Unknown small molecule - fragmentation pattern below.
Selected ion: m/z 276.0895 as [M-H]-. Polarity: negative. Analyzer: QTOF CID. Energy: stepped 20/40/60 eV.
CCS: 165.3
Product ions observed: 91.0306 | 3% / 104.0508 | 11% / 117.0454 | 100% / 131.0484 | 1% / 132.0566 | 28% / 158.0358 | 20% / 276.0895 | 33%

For [M-H]- the neutral molecule weighs 276.0895 + 1.0073 = 277.0968.
Of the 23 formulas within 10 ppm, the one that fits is C15H11N5O (+1.5 ppm, RDBE 13).
Explaining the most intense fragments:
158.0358 C8H4N3O-, loss of C7H6N2
132.0566 C7H6N3-, loss of C8H4N2O
117.0454 C7H5N2-, loss of C8H5N3O
Record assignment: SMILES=c1ccn2ncc(C(=O)Nc3ccc4c[nH]nc4c3)c2c1; formula=C15H11N5O
